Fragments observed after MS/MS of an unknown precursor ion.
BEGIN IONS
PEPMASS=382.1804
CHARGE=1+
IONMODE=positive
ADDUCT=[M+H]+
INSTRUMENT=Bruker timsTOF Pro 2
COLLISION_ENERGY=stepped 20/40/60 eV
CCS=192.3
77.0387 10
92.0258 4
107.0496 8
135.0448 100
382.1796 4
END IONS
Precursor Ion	C18H28N3O4S+
Diagnostic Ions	135.0448 = methylenedioxybenzyl or methoxybenzoyl, 77.0387 = phenyl
Formula	C18H27N3O4S
Smiles	COc1ccc(C(=O)N2CCN(S(=O)(=O)N3CCC(C)CC3)CC2)cc1
